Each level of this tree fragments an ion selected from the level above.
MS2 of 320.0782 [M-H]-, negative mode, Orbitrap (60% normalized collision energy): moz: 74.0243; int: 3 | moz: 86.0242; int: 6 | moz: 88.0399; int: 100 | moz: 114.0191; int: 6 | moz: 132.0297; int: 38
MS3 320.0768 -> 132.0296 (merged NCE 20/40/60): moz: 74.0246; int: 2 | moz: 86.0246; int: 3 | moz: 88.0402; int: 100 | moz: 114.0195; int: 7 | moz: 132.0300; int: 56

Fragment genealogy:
C15H14NO7- -(C11H8O3)-> C4H6NO4-
{"formula": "C15H15NO7", "class": "Hydroxycoumarins", "name": "Calcein Blue", "smiles": "c12ccc(O)c(CN(CC(=O)O)CC(=O)O)c1oc(=O)cc2C"}
